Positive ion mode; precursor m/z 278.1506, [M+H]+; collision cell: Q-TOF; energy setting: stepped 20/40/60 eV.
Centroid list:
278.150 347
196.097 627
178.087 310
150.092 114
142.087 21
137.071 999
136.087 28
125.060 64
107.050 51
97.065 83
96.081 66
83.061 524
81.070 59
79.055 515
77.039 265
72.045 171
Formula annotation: C14H19N3O3
Molecular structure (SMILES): n1(CCC(=O)NC2CC(C(=O)O)C3CC23)cc(C)cn1
Compound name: rac-(1R,2R,4S,5S)-4-[3-(4-methyl-1H-pyrazol-1-yl)propanamido]bicyclo[3.1.0]hexane-2-carboxylic acid
